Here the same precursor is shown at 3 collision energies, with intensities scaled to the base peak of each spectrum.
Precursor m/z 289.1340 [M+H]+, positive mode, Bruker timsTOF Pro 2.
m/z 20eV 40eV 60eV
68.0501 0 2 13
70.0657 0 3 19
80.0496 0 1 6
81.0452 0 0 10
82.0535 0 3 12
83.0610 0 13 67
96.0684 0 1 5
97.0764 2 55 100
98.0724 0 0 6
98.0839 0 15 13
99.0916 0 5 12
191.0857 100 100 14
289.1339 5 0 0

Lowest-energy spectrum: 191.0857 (C7H15N2O2S+) on top. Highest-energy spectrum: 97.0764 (C5H9N2+) on top.
- Peak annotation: 191.0857 C7H15N2O2S+, 99.0916 C5H11N2+, 98.0839 C5H10N2+, 97.0764 C5H9N2+, 83.0610 C4H7N2+, 82.0535 C4H6N2+, 81.0452 C4H5N2+, 70.0657 C4H8N+
- What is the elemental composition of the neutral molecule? C11H20N4O3S
- What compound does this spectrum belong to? 1-(ethanesulfonyl)-4-[(5-ethyl-1,2,4-oxadiazol-3-yl)methyl]piperazine
- Resolved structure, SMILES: CCc1nc(CN2CCN(S(=O)(=O)CC)CC2)no1
